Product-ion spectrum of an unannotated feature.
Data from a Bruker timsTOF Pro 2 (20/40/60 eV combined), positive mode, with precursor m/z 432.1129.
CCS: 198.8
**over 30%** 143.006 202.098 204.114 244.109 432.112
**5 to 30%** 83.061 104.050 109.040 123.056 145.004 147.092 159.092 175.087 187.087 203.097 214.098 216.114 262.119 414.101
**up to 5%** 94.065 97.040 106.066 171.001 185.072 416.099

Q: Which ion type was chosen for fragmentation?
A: [M+H]+
Q: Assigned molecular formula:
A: C21H19ClFN3O4
Q: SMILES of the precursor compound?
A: C(OC(=O)Cc1c(F)cccc1Cl)C(=O)Nc1c(C)n(C)n(-c2ccccc2)c1=O
Q: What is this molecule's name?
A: [(1,5-dimethyl-3-oxo-2-phenyl-2,3-dihydro-1H-pyrazol-4-yl)carbamoyl]methyl 2-(2-chloro-6-fluorophenyl)acetate
